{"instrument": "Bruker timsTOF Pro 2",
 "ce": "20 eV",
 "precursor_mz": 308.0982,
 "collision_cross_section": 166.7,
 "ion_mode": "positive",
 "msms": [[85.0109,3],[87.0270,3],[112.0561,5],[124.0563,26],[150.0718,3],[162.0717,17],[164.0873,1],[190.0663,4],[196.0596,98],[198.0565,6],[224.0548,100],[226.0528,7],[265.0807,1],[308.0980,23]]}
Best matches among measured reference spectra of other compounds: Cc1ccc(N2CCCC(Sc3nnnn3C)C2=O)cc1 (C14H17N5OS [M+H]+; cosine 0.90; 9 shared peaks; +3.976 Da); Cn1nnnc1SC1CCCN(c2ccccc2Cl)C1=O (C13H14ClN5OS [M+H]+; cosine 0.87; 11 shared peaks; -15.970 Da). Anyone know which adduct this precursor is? [M+H]+. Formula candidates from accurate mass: C9H17ClF3N3O3 (-0.4 ppm), C13H14FN5OS (+2.0 ppm), C15H15ClFN3O (+7.0 ppm); 47 CHNOPSFCl formulas within 10 ppm. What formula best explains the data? C13H14FN5OS. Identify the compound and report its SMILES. c1ccc(F)cc1N1CCCC(Sc2nnnn2C)C1=O.
